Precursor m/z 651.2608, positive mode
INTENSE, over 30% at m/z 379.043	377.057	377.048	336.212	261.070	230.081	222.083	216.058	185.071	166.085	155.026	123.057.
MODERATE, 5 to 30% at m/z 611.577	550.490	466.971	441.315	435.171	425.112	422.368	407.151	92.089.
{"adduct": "[2M+H]+", "neutral_mass": "325.1272", "formula": "C12H21F2N3O3S", "fragments": "261.070 C10H14FN2O3S+", "smiles": "CCNS(=O)(=O)C1CCN(C(=O)NCC2(C(F)F)CC2)C1", "instrument": "Bruker timsTOF Pro 2", "collision_energy": "60 eV", "ccs": "234.8"}
